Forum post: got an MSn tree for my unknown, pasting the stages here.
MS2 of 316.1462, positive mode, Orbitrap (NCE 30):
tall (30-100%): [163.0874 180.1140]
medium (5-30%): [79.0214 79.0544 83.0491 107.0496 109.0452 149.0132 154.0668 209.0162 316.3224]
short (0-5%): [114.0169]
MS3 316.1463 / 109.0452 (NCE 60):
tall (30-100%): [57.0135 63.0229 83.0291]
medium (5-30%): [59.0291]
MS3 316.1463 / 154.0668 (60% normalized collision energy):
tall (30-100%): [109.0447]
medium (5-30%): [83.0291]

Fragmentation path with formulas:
C17H19FN3O2+, minus C10H13N3O2 gives C7H6F+
C17H19FN3O2+, minus C9H10N2O gives C8H9FNO+
Q: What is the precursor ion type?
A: [M+H-H2O]+
Q: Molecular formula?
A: C17H20FN3O3
Q: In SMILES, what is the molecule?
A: Cc1noc(C2CC(O)C(CNC(=O)Cc3ccc(F)cc3)C2)n1
